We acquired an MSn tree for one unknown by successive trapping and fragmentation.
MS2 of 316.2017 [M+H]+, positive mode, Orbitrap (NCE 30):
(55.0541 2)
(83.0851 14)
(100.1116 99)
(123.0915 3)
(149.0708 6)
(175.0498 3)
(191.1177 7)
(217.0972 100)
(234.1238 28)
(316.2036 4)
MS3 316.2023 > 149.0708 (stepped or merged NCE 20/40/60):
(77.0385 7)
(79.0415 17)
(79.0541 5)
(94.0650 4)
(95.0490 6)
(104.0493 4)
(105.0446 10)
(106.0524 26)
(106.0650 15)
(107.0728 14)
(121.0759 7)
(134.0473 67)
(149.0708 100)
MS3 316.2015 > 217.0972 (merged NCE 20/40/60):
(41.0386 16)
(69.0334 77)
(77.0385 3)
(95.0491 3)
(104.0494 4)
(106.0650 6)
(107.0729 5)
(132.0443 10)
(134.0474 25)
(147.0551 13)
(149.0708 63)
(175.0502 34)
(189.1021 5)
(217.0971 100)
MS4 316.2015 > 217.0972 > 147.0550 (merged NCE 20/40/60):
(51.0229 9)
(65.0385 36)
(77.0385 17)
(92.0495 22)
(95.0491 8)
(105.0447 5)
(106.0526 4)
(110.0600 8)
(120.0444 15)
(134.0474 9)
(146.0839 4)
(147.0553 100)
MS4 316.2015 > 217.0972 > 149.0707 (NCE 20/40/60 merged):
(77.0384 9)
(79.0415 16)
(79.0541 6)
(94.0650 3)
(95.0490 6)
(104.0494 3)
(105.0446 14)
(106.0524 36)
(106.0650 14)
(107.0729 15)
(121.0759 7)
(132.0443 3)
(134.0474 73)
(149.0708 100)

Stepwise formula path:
C18H26N3O2+ -(C10H17NO)-> C8H9N2O+
C18H26N3O2+ -(C6H13N)-> C12H13N2O2+ -(C4H6O)-> C8H7N2O+
C18H26N3O2+ -(C6H13N)-> C12H13N2O2+ -(C4H4O)-> C8H9N2O+
Anyone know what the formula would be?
C18H25N3O2
Tentative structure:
Cc1ccc(NC(=O)NC2CCCCC2)cc1NC(=O)C1CC1
Identified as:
N-(5-{[(cyclohexylamino)carbonyl]amino}-2-methylphenyl)cyclopropanecarboxamide
